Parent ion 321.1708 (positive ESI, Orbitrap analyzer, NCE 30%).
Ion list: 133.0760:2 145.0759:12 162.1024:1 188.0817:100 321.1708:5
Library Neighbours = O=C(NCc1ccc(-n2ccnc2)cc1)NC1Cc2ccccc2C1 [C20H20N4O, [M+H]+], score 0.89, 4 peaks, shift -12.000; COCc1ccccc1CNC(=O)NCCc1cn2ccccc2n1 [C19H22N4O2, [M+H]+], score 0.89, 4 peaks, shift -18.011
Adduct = [M+H]+
Candidate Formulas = C15H25FO6 (0.0 ppm), C19H20N4O (-0.6 ppm), C9H18F2N10O (+0.7 ppm), C13H25ClF4N2 (-2.2 ppm), C18H24O5 (+3.6 ppm); 15 CHNOPSFCl formulas within 5 ppm
Formula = C19H20N4O
Fragments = 188.0817 C10H10N3O+; 145.0759 C9H9N2+
Smiles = Cc1nc2ccccn2c1CNC(=O)NCC1Cc2ccccc21
